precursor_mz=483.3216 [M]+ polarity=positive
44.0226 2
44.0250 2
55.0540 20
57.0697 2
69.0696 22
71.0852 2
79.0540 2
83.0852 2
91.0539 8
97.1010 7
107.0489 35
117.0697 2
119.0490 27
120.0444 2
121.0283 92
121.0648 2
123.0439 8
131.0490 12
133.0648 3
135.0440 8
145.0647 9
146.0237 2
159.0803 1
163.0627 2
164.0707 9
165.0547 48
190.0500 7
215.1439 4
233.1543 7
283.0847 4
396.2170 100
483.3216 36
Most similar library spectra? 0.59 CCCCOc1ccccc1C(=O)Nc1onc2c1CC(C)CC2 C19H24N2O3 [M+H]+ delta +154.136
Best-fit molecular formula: C29H43N2O4+
Resolved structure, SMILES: CC[N+](C)(CC)CCOC(=O)c1ccc(NC(=O)c2ccccc2OCCCCCCCC)cc1
What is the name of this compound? Otilonium
Instrument: Orbitrap ID-X
CE: merged NCE 20/30/60
